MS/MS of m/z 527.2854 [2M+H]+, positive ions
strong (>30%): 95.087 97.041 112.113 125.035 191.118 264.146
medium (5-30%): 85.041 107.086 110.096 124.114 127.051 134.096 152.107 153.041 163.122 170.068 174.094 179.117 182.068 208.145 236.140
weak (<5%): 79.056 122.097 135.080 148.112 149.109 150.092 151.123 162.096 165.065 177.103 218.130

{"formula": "C12H17N5O2", "groups": "amide", "smiles": "NC(=O)Cn1cc(C(=O)NCC2(C3CC3)CC2)nn1", "name": "N-({[1,1'-bi(cyclopropane)]-1-yl}methyl)-1-(carbamoylmethyl)-1H-1,2,3-triazole-4-carboxamide", "instrument": "Bruker timsTOF Pro 2", "collision_energy": "40 eV", "ccs": "233.5"}
